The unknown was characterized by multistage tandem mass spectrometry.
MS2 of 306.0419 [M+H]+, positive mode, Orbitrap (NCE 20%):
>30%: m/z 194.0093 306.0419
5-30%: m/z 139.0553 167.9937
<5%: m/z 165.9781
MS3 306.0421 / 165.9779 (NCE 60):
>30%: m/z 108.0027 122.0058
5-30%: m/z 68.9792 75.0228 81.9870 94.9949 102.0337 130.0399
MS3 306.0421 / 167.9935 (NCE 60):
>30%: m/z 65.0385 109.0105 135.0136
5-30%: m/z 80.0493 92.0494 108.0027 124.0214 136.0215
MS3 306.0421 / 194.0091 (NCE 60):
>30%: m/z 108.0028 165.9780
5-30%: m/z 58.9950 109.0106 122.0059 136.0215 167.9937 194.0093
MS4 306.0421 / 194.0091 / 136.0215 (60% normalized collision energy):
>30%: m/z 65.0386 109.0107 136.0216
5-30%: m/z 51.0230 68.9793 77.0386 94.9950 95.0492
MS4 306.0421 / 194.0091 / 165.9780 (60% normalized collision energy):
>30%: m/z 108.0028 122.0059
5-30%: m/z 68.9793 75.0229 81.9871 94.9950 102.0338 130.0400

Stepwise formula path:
C15H13FNOS2+, minus C8H9FO gives C7H4NS2+
C15H13FNOS2+, minus C8H7FO gives C7H6NS2+
C15H13FNOS2+, minus C6H5FO gives C9H8NS2+, minus C2H2S gives C7H6NS+
C15H13FNOS2+, minus C6H5FO gives C9H8NS2+, minus C2H4 gives C7H4NS2+
Question: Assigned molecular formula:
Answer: C15H12FNOS2
Question: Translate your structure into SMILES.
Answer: c12ccccc1sc(SCCOc1ccccc1F)n2
